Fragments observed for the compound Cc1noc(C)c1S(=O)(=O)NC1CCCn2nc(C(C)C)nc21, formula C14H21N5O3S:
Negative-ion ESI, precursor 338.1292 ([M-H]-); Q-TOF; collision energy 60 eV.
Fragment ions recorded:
94.0415:36[C4H4N3-] 95.0499:24 96.0457:4[C5H6NO-] 110.0732:100[C5H8N3-] 120.0574:15[C6H6N3-] 121.0639:8 134.0723:3[C7H8N3-] 136.0885:35[C7H10N3-]
Collision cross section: 176.7
